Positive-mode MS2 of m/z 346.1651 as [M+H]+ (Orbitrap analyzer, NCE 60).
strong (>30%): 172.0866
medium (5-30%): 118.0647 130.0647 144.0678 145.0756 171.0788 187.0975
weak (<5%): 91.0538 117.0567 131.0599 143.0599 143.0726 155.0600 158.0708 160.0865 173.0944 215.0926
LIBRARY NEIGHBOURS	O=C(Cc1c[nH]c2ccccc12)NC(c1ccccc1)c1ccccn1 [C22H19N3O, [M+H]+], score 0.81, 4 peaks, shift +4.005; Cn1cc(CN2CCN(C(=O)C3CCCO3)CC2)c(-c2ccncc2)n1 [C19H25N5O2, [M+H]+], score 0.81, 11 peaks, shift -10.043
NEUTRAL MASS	345.1590
CANDIDATE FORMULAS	C15H19F4N5 (+0.5 ppm), C19H23NO5 (+0.6 ppm), C20H19N5O (-3.3 ppm); 24 CHNOPSFCl formulas within 5 ppm
FORMULA	C20H19N5O
PRECURSOR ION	C20H20N5O+
FRAGMENTS	172.0866 C10H10N3+; 171.0788 C10H9N3+; 130.0647 C9H8N+
SMILES	c1cccc2ccn(CC(=O)NCc3ccc(-c4ccnn4C)nc3)c12
